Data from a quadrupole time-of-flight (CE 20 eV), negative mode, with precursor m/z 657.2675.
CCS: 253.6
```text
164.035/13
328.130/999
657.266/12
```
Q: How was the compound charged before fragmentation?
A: [2M-H]-
Q: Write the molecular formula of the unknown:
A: C17H19N3O4
Q: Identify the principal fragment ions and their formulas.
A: 328.130 C17H18N3O4-
Q: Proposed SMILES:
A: CCc1n[nH]c(=O)c(CNC(=O)c2cccc(C(=O)O)c2)c1CC
